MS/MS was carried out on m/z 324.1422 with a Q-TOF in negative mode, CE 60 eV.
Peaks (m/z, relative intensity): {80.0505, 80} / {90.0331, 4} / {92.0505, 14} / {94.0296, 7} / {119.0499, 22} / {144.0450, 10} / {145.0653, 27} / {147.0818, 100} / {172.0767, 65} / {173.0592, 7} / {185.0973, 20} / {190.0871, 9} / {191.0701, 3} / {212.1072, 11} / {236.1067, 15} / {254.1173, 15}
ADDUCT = [M-H]-
PRECURSOR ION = C17H20F2NO3-
FORMULA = C17H21F2NO3
RDBE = 7
SMILES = O=C(c1ccc2c(c1O)CCCC2)N1CCC(F)(F)C(CO)C1
